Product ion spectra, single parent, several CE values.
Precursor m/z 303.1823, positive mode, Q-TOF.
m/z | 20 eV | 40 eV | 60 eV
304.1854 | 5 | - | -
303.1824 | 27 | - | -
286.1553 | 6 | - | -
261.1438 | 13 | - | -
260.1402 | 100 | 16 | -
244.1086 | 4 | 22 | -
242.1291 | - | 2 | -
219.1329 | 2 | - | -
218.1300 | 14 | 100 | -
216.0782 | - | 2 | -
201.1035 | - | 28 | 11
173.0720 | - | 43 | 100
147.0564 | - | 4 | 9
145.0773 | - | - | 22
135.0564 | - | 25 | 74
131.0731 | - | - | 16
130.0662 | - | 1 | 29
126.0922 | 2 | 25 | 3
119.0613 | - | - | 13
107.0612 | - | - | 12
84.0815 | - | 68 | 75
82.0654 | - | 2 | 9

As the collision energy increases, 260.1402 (C14H18N3O2+) gives way to 173.0720 (C10H9N2O+) as the dominant ion.
ADDUCT: [M+H]+
FRAGMENTS: 260.1402 C14H18N3O2+, 244.1086 C13H14N3O2+, 218.1300 C12H16N3O+, 201.1035 C12H13N2O+, 173.0720 C10H9N2O+, 145.0773 C9H9N2+, 135.0564 C7H7N2O+, 126.0922 C7H12NO+
FORMULA: C16H22N4O2
SMILES: CC(N)CC(=O)N1CCC(n2c(=O)[nH]c3ccccc32)CC1
